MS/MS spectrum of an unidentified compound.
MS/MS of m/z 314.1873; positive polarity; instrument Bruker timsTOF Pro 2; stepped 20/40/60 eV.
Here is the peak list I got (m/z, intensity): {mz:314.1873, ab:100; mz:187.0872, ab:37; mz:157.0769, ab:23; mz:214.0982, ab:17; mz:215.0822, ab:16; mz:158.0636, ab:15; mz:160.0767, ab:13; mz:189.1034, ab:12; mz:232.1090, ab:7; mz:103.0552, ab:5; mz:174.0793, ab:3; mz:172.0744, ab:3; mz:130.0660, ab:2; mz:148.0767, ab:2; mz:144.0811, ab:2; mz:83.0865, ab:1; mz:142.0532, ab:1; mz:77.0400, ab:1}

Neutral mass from [M+H]+: 314.1873 - 1.0073 = 313.1800 Da.
Searched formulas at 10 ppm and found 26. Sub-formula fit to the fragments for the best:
C9H25FN7O2P +2.8 ppm, 61%
C18H23N3O2 +3.2 ppm, 88%
C8H21F2N9O2 +4.5 ppm, 82%
C11H20FN9O +8.1 ppm, 53%
We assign C18H23N3O2, which fits the MS/MS peaks best (+3.2 ppm; RDBE = 9).
Peak-by-peak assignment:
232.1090 C12H14N3O2+, loss of C6H10
215.0822 C12H11N2O2+, loss of C6H13N
214.0982 C12H12N3O+, loss of C6H12O
189.1034 C11H13N2O+, loss of C7H11NO
187.0872 C11H11N2O+, loss of C7H13NO
174.0793 C10H10N2O+, loss of C8H14NO
157.0769 C10H9N2+, loss of C8H15NO2
Confirmed: CCc1ccc2nc(CC(=O)NC3CCCCC3)[nH]c(=O)c2c1 (C18H23N3O2).
